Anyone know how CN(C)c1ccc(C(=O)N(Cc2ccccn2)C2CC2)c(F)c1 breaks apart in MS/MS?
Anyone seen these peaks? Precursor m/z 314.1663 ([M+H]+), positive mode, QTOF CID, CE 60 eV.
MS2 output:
77.0396 / 0.18
91.0548 / 0.16
95.0295 / 0.14 "C6H4F+"
96.0373 / 0.10 "C6H5F+"
97.0453 / 0.52 "C6H6F+"
109.0453 / 0.42 "C7H6F+"
110.0511 / 0.26
111.0602 / 0.08
117.0578 / 0.10 "C8H7N+"
118.0654 / 0.14 "C8H8N+"
122.0407 / 0.17 "C7H5FN+"
123.0485 / 0.58 "C7H6FN+"
136.0565 / 0.06 "C8H7FN+"
137.0640 / 0.06 "C8H8FN+"
138.0719 / 0.33 "C8H9FN+"
166.0669 / 1.00 "C9H9FNO+"
